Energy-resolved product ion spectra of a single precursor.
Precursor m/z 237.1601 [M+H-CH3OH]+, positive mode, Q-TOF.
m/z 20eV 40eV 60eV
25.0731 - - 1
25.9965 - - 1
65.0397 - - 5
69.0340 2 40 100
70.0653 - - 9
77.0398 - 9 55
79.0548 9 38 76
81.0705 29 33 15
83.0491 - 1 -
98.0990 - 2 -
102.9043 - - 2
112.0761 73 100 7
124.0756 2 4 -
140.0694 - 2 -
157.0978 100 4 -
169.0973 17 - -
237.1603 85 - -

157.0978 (C7H13N2O2+) dominates at low energy and 69.0340 (C4H5O+) at high energy.
{"fragments": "169.0973 C8H13N2O2+; 157.0978 C7H13N2O2+; 112.0761 C6H10NO+; 81.0705 C6H9+; 79.0548 C6H7+; 77.0398 C6H5+; 69.0340 C4H5O+", "formula": "C14H24N2O3", "smiles": "COC1(CCNC(=O)C2CC(C)CC(=O)N2)CCC1", "name": "(2S,4S)-N-[2-(1-methoxycyclobutyl)ethyl]-4-methyl-6-oxopiperidine-2-carboxamide"}
